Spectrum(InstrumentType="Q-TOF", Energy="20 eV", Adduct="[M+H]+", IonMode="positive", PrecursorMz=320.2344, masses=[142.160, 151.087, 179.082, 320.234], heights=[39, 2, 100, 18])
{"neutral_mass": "319.2260", "formula": "C18H29N3O2", "fragments": "179.082 C9H11N2O2+; 142.160 C9H20N+", "smiles": "CCCC1CCCN(C(=O)CCc2c(C)nc(C)[nH]c2=O)CC1"}
